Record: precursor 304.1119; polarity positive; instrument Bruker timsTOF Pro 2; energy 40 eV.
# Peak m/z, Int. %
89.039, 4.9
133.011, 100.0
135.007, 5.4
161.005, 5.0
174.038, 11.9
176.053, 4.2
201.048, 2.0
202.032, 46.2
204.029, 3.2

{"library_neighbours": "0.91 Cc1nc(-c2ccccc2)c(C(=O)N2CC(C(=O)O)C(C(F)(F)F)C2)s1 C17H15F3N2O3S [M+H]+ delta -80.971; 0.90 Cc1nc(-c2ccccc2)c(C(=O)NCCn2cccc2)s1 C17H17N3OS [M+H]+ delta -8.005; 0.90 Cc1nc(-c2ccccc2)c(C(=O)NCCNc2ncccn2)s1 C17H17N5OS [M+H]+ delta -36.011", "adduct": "[M+H]+", "neutral_mass": "303.1041", "candidate_formulas": "C15H17N3O2S (+1.6 ppm), C14H19ClFNO3 (+2.9 ppm), C12H16ClF2N5 (-5.3 ppm), C8H20ClFN5O2P (+6.3 ppm), C12H19Cl2N5 (+9.5 ppm); 45 CHNOPSFCl formulas within 10 ppm", "formula": "C15H17N3O2S", "fragments": "202.032 C11H8NOS+, 176.053 C10H10NS+, 174.038 C10H8NS+", "rdbe": "9", "name": "N-{2-[(2-methyl-4-phenyl-1,3-thiazol-5-yl)formamido]ethyl}acetamide", "smiles": "CC(=O)NCCNC(=O)c1sc(C)nc1-c1ccccc1"}
